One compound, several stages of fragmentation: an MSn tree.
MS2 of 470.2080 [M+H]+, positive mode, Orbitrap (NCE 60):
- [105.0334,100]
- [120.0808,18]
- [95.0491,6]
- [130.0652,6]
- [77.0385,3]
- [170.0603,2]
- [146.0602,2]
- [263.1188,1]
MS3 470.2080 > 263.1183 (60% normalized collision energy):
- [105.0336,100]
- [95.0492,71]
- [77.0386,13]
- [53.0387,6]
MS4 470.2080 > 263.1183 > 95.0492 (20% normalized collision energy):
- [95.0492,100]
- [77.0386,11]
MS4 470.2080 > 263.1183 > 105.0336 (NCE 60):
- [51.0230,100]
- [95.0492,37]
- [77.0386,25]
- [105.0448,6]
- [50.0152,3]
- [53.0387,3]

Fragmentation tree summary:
C28H28N3O4+ -(C11H13NO3)-> C17H15N2O+ -(C10H10N2)-> C7H5O+
1. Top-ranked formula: C28H27N3O4
2. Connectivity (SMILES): COC(=O)C(Cc1ccccc1)NC(=O)C(Cc1c[nH]c2ccccc12)NC(=O)c1ccccc1
